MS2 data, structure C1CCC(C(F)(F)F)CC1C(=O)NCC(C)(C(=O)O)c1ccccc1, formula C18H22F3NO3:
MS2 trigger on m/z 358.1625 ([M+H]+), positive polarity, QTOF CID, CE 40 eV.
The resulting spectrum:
+++ over 30%: m/z 151.0737 [C7H10F3+], 134.0970 [C9H12N+], 131.0673 [C7H9F2+]
++ 5 to 30%: m/z 117.0702 [C9H9+], 111.0609 [C7H8F+]
+ up to 5%: m/z 115.0543 [C9H7+], 109.0450 [C7H6F+], 91.0542 [C7H7+]
